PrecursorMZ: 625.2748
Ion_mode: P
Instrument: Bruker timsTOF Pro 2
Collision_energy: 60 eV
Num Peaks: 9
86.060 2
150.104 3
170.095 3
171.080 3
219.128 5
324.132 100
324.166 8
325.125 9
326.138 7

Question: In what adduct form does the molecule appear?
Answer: [2M+Na]+
Question: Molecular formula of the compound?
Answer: C16H19N3O3
Question: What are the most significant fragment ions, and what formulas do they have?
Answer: 324.132 C16H19N3NaO3+; 171.080 C12H11O+; 170.095 C10H13NNa+
Question: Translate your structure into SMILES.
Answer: Cc1cccc(CC(=O)N2CCOCC2c2nc(C)no2)c1
